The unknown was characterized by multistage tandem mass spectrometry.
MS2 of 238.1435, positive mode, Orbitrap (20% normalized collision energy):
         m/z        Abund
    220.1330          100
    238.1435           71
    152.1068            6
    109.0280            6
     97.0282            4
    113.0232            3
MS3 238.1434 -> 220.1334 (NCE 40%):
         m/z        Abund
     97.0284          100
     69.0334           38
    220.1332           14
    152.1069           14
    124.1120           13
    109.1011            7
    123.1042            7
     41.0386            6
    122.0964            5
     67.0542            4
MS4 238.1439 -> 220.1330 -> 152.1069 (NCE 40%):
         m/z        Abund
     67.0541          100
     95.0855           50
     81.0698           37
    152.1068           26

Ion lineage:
C13H20NO3+ -(H2O)-> C13H18NO2+ -(C4H4O)-> C9H14NO+
Q: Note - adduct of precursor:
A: [M+H]+
Q: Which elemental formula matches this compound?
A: C13H19NO3
Q: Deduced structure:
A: O=C(O)C1(C(=O)N2CC3CCCCC3C2)CC1
